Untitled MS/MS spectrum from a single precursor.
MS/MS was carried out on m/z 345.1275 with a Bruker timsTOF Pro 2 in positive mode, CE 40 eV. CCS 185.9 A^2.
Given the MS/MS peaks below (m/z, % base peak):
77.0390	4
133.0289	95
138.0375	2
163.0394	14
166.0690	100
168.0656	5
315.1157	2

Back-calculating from [M+H]+, 345.1275 - 1.0073 yields a neutral mass of 344.1202 Da.
Accurate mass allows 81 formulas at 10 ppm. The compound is C18H20N2O3S (+2.2 ppm, 10 rings plus double bonds).
Candidate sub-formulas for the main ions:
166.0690 C9H12NS+, loss of C9H9NO3
163.0394 C9H7O3+, loss of C9H14N2S
133.0289 C8H5O2+, loss of C10H16N2OS
77.0390 C6H5+, loss of C12H16N2O3S; phenyl
Annotation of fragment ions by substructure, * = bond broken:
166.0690 *CCc1nc2c(s1)CCCC2
163.0394 *C(=O)c1ccc2c(c1)COCO2
133.0289 *c1ccc2c(c1)COCO2
Top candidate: N-[2-(4,5,6,7-tetrahydro-1,3-benzothiazol-2-yl)ethyl]-2,4-dihydro-1,3-benzodioxine-6-carboxamide, C18H20N2O3S, SMILES c12nc(CCNC(=O)c3ccc4c(c3)COCO4)sc1CCCC2
